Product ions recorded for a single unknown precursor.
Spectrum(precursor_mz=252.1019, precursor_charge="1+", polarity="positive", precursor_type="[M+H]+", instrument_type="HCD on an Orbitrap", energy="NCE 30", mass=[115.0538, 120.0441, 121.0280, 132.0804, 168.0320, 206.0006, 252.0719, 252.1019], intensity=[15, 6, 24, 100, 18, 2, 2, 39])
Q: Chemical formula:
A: C16H13NO2
Q: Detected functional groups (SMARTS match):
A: phenol; benzene ring
Q: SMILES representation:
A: Oc1ccccc1C1=NC2c3ccccc3CC2O1
